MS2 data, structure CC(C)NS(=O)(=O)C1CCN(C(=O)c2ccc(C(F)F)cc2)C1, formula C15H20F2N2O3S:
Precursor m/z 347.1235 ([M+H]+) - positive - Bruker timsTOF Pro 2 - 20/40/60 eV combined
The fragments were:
strong (>30%): 127.036 155.032 347.124
medium (5-30%): 305.078
weak (<5%): 101.020 224.089
Collision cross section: 179.4
